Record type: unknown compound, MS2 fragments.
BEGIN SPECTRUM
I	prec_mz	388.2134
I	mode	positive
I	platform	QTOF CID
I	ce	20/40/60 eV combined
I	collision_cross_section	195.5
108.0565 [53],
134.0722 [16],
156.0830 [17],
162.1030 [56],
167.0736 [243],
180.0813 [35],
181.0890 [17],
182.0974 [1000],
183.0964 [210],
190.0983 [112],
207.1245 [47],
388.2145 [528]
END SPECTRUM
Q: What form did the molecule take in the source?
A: [M+H]+
Q: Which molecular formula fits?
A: C23H25N5O
Q: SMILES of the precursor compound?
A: CC(NC(=O)C1CCN(c2cnccn2)CC1)c1ccc(-c2ccncc2)cc1
Q: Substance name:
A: 1-(pyrazin-2-yl)-N-{1-[4-(pyridin-4-yl)phenyl]ethyl}piperidine-4-carboxamide
